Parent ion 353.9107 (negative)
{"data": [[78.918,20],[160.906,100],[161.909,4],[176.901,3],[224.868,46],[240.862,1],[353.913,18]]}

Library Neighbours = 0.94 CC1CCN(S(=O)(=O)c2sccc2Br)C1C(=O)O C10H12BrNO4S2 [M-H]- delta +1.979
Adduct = [M-H]-
Formula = C9H10BrNO5S2
Fragments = 224.868 C4H2BrO2S2-, 160.906 C4H2BrS-, 78.918 Br-
Smiles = O=C(O)C1COCCN1S(=O)(=O)c1sccc1Br
Instrument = Bruker timsTOF Pro 2
Collision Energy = 20 eV
Ccs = 179.0
